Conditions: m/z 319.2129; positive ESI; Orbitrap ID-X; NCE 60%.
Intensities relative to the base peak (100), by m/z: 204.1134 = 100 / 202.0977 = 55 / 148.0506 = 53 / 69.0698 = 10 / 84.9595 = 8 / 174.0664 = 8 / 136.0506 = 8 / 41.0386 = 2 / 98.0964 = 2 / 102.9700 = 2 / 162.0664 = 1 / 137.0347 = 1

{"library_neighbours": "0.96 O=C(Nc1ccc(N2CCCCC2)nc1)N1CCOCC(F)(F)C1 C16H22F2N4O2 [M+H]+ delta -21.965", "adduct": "[M+H]+", "candidate_formulas": "C17H26N4O2 (+0.1 ppm), C17H34OS2 (+1.6 ppm), C10H23FN10O (+5.0 ppm); 8 CHNOPSFCl formulas within 5 ppm", "formula": "C17H26N4O2", "smiles": "CCC1(O)CCN(C(=O)Nc2ccc(N3CCCCC3)nc2)C1"}
